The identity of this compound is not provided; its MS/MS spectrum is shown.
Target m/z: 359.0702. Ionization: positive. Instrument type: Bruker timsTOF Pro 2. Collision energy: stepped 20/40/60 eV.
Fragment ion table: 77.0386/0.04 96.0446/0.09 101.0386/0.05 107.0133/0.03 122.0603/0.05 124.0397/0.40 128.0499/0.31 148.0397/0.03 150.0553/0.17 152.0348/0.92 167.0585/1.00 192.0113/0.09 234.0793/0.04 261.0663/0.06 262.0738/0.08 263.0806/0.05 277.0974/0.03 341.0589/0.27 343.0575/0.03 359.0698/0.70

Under [M+H]+, neutral M equals 359.0702 - 1.0073 = 358.0629 Da.
Of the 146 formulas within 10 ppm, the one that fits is C17H14N2O5S (+1.6 ppm, RDBE 12).
Fragment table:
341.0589 C17H13N2O4S+, loss of water (H2O)
192.0113 C9H6NO2S+, loss of C8H9NO3
152.0348 C7H6NO3+, loss of C10H9NO2S
150.0553 C8H8NO2+, loss of C9H7NO3S
128.0499 C9H6N+, loss of C8H9NO5S
124.0397 C6H6NO2+, loss of C11H9NO3S
101.0386 C8H5+, loss of C9H10N2O5S
Fragment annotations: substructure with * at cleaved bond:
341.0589 *C(=O)c1ccc(OC)c(NS(=O)(=O)c2cccc3cccnc23)c1
192.0113 *S(=O)(=O)c1cccc2cccnc12
152.0348 *Nc1cc(C(=O)O)ccc1O*
150.0553 *Nc1cc(C(*)=O)ccc1OC
This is 4-methoxy-3-(quinoline-8-sulfonamido)benzoic acid (C17H14N2O5S): COc1ccc(C(=O)O)cc1NS(=O)(=O)c1cccc2cccnc12
